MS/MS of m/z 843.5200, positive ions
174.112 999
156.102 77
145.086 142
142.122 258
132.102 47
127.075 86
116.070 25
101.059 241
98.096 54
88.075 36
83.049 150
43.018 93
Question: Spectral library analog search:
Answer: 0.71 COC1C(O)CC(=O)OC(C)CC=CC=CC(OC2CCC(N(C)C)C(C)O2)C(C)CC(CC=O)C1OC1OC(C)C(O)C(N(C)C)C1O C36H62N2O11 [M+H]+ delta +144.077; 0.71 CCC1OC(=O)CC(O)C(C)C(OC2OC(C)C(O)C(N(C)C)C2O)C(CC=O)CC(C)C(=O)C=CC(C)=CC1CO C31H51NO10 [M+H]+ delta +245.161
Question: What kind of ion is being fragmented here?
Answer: [M+H]+
Question: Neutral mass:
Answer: 842.5140
Question: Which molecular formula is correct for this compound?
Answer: C43H74N2O14
Question: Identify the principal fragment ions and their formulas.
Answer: 174.112 C8H16NO3+; 145.086 C7H13O3+; 142.122 C8H16NO+; 101.059 C5H9O2+; 83.049 C5H7O+
Question: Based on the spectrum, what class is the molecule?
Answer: Organic oxygen compounds > Organooxygen compounds > Carbohydrates and carbohydrate conjugates
Question: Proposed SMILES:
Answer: O1C(C)C(OC2CC(C)(O)C(O)C(C)O2)C(N(C)C)C(O)C1OC1C(CC=O)CC(C)C(OC2CCC(N(C)C)C(C)O2)C=CC=CCC(C)OC(=O)CC(O)C1OC
Question: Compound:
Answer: Spiramycin
Question: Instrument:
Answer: Orbitrap ID-X
Question: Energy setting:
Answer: NCE 30%
